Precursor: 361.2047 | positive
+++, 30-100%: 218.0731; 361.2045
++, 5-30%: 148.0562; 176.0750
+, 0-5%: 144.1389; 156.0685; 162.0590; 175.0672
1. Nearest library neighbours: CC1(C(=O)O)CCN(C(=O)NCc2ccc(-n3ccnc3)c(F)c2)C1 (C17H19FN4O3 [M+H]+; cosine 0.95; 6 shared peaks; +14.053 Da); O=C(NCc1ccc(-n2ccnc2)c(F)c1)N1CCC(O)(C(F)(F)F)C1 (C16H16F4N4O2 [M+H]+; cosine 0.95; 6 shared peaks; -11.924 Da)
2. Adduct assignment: [M+H]+
3. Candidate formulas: C13H31Cl2FN6 (+0.8 ppm), C18H30ClFN2O2 (-1.6 ppm), C19H25FN4O2 (+3.5 ppm), C18H29FO6 (+7.2 ppm); 48 CHNOPSFCl formulas within 10 ppm
4. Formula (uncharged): C19H25FN4O2
5. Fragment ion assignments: 218.0731 C11H9FN3O+, 176.0750 C10H9FN2+
6. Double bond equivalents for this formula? 9
7. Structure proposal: CCCC1(CO)CCN(C(=O)NCc2ccc(-n3ccnc3)c(F)c2)C1
8. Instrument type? Bruker timsTOF Pro 2
9. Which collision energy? 20/40/60 eV combined
